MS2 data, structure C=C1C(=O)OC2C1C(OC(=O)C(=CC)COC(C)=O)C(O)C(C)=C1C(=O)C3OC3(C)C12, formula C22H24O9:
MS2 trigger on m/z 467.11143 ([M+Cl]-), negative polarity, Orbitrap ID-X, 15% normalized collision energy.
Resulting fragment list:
m/z	int	Ion
229.08646	1.00	C14H13O3-
273.07596	0.27	C15H13O5-
97.02950	0.13	C5H5O2-
211.07606	0.05	C14H11O2-
201.09175	0.05	C13H13O2-
